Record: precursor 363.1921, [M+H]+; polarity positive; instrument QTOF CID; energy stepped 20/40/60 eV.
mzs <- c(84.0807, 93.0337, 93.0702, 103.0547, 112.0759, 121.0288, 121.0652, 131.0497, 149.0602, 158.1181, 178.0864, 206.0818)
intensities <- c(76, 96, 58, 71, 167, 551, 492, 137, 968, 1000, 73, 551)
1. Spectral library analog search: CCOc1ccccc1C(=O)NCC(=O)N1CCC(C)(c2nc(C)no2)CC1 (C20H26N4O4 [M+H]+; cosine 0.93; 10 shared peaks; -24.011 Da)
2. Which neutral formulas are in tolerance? C19H32ClFOS (+0.5 ppm), C19H26N2O5 (+1.8 ppm), C12H24ClFN10 (-2.7 ppm), C13H28F2N2O7 (-4.5 ppm), C9H25ClF2N10O (-5.8 ppm); 57 CHNOPSFCl formulas within 10 ppm
3. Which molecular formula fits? C19H26N2O5
4. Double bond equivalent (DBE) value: 8
5. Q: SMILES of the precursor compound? CCOC(=O)C1CCN(C(=O)CNC(=O)c2ccccc2OCC)CC1
